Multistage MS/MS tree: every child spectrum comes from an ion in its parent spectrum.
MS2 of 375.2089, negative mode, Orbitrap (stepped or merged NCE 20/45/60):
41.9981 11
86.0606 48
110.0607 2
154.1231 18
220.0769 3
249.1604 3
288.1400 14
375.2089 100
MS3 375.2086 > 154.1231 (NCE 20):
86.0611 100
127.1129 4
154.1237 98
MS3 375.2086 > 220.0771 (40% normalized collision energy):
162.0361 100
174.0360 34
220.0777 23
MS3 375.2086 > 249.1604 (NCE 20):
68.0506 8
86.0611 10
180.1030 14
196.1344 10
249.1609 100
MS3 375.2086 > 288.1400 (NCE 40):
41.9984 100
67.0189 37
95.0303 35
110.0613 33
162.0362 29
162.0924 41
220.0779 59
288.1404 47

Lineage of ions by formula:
C21H28FN2O3- -(C12H12FNO2)-> C9H16NO-
C21H28FN2O3- -(C7H7FO)-> C14H21N2O2-
C21H28FN2O3- -(C4H9NO)-> C17H19FNO2-
ADDUCT: [M-H]-
FORMULA: C21H29FN2O3
SMILES: CC(C)C(=O)N1CCC(C(=O)NC2(c3ccc(F)cc3)CCOCC2)CC1
NAME: N-[4-(4-fluorophenyl)oxan-4-yl]-1-(2-methylpropanoyl)piperidine-4-carboxamide
